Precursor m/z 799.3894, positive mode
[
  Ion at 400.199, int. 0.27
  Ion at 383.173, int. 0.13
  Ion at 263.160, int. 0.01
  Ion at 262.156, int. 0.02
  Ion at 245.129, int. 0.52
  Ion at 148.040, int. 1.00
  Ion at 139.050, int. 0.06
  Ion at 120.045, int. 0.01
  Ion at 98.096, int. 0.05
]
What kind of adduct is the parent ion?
[2M+H]+
Based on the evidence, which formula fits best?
C20H25N5O4
Major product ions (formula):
245.129 C14H17N2O2+; 148.040 C8H6NO2+; 139.050 C6H7N2O2+; 98.096 C6H12N+
What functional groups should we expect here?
amide, benzene ring, piperidine, pyrazole
Elucidated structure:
C(=O)(NC1CCN(C(=O)c2ccc(C(N)=O)cc2)CC1C)c1cc(OCC)[nH]n1
Which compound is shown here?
N-[1-(4-carbamoylbenzoyl)-3-methylpiperidin-4-yl]-5-ethoxy-1H-pyrazole-3-carboxamide
Instrument:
Bruker timsTOF Pro 2
Energy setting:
60 eV
Collision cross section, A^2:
280.6
